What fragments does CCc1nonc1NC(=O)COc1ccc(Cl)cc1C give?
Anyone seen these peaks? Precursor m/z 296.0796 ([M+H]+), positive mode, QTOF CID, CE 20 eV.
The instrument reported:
155.0263 [100](C8H8ClO+)  154.0616 [32](C6H8N3O2+)  124.0629 [14]  125.0707 [12]  183.0217 [11](C9H8ClO2+)
181.0281 [8]  207.0326 [7]  125.0155 [7](C7H6Cl+)  180.0219 [6](C9H7ClNO+)  278.0691 [6](C13H13ClN3O2+)
127.0313 [5](C7H8Cl+)  72.0440 [5]  296.0780 [5](C13H15ClN3O3+)  142.0187 [5]
CCS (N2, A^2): 166.6
